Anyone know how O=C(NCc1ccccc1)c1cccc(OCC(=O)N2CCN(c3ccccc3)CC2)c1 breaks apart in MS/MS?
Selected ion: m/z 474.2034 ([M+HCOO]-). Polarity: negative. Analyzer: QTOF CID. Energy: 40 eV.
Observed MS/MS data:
|ProductMz|abundance %|label|
|:---|:---|:---|
|104.048|4||
|104.051|26|C7H6N-|
|105.033|3|C7H5O-|
|132.046|19|C8H6NO-|
|133.030|88|C8H5O2-|
|161.024|4|C9H5O3-|
|224.068|2||
|238.082|3||
|238.089|13|C15H12NO2-|
|266.082|100|C16H12NO3-|
